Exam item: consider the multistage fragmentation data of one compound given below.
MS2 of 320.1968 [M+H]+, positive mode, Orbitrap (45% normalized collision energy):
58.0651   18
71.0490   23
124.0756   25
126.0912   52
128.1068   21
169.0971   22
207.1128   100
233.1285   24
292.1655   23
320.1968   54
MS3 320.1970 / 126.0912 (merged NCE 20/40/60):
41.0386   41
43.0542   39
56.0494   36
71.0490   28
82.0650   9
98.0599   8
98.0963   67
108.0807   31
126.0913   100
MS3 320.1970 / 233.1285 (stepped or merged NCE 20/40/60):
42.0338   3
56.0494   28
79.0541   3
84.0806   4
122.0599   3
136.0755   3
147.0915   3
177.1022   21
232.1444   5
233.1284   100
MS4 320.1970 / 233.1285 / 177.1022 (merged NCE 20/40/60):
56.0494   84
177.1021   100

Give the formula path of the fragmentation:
C17H26N3O3+, minus C10H14N2O2 gives C7H12NO+
C17H26N3O3+, minus C4H9NO gives C13H17N2O2+, minus C3H4O gives C10H13N2O+
FORMULA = C17H25N3O3
SMILES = O=C(c1noc2c1CCCC2)N1CCCN(C2CCOC2)CC1
NAME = 3-[4-(oxolan-3-yl)-1,4-diazepane-1-carbonyl]-4,5,6,7-tetrahydro-1,2-benzoxazole
